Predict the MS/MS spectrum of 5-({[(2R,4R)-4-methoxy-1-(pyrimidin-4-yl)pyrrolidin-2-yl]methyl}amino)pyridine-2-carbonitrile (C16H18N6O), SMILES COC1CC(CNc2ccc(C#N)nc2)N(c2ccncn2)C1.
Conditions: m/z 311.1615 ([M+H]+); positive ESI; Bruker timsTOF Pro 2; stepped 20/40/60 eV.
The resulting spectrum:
mz,intensity,formula
80.0375,3,C4H4N2+
94.0538,2,C5H6N2+
108.0567,7,C5H6N3+
120.0566,26,C6H6N3+
132.0576,2,C7H6N3+
134.0724,3,C7H8N3+
137.0599,3,
148.0880,2,C8H10N3+
149.0951,2,
152.0828,3,C7H10N3O+
160.0880,12,C9H10N3+
184.0878,3,C11H10N3+
192.1141,29,C10H14N3O+
311.1622,100,C16H19N6O+
Ion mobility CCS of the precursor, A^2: 168.3
